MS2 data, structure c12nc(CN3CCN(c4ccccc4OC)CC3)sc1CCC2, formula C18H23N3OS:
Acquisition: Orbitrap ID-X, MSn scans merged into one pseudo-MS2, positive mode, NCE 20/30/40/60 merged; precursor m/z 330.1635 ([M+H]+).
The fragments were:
# moderate [5 to 30%]
53.039 [C4H5+],70.065 [C4H8N+],134.060 [C8H8NO+],135.068 [C8H9NO+],190.110 [C11H14N2O+],192.126 [C11H16N2O+],193.133 [C11H17N2O+]
# intense [over 30%]
97.011,138.037 [C7H8NS+],150.091 [C9H12NO+],205.133 [C12H17N2O+],330.163 [C18H24N3OS+]
